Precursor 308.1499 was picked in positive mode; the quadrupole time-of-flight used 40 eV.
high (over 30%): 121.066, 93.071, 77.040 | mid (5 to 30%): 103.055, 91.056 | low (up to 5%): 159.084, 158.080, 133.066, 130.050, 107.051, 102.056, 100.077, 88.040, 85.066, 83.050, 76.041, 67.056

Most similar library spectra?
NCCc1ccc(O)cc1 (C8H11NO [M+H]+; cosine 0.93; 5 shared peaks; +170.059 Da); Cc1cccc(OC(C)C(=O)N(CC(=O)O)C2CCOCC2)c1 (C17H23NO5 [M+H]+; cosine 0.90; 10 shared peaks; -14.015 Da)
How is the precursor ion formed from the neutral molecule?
[M+H]+
What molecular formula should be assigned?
C16H21NO5
Class-specific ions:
77.040 = phenyl
Substructures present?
carboxylic acid, amide, benzene ring
Enter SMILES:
CC(Oc1ccccc1)C(=O)N(CC(=O)O)C1CCOCC1
Any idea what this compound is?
2-[N-(oxan-4-yl)-2-phenoxypropanamido]acetic acid
